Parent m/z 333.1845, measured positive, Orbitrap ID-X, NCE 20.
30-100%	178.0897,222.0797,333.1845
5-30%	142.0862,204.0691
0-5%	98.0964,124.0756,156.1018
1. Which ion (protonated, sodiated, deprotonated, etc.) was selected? [M+H]+
2. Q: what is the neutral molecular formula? C15H28N2O4S
3. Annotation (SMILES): CS(=O)(=O)C1CCCN(C(=O)NCCC2CCOCC2)CC1
